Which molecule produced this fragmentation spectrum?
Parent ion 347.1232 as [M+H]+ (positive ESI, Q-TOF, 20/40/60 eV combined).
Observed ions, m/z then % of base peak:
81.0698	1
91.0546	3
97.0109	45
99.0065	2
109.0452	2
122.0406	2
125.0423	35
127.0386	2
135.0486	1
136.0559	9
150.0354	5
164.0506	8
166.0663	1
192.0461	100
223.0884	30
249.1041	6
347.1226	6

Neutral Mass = 346.1151
Precursor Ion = C18H20FN2O2S+
Formula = C18H19FN2O2S
Groups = amide; lactam; benzene ring; thiophene; aryl fluoride
Smiles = c1ccc(CC(C)N(C)C(=O)c2cc3c(cc2F)NC(=O)CC3)s1
